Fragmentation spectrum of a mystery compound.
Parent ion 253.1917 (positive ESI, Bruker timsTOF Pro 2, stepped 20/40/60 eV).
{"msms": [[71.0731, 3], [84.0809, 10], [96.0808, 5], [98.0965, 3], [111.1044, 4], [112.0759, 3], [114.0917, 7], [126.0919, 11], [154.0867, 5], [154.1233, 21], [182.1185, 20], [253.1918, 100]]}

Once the [M+H]+ adduct is accounted for, M = 253.1917 - 1.0073 = 252.1844 Da.
10 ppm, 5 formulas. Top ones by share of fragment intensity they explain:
C7H24N8S -0.2 ppm, 49%
C14H24N2O2 +2.6 ppm, 100%
C7H21FN8O +8.7 ppm, 30%
Alternative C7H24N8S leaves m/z 154.1233 unexplained; C14H24N2O2 annotates it as C9H16NO+.
Preferred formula C14H24N2O2 -- +2.6 ppm, RDBE 4, strongest fragment support.
Interpretation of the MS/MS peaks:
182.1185 C10H16NO2+, loss of C4H9N
154.1233 C9H16NO+, loss of C5H9NO
126.0919 C7H12NO+, loss of C7H13NO
114.0917 C6H12NO+, loss of C8H13NO
84.0809 C5H10N+, loss of C9H15NO2; tetrahydropyridinium (piperidine type)
Structure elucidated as O1CCC(N2CCCC(C(=O)NCC3CC3)C2)C1; its formula is C14H24N2O2.
